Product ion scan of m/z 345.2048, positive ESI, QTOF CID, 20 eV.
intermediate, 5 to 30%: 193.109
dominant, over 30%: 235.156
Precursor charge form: [M+H]+
Deduce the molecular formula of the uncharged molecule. C17H24N6O2
Can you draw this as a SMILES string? CC(C)Oc1nccnc1N1CCN(C)C(c2nc(C3CC3)no2)C1
